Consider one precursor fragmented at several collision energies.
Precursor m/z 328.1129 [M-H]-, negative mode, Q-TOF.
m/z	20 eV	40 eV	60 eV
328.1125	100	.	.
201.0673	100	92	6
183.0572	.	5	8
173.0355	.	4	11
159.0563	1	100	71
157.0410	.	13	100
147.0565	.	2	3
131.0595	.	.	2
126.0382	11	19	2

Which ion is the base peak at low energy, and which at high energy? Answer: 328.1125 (C17H18N3O2S-) and 157.0410 (C9H5N2O-), respectively.
Anyone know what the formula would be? C17H19N3O2S. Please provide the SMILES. CC(C)c1ncc(C(=O)Nc2ccc3c(c2)CCCC(=O)N3)s1. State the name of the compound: N-(2-oxo-2,3,4,5-tetrahydro-1H-1-benzazepin-7-yl)-2-(propan-2-yl)-1,3-thiazole-5-carboxamide.
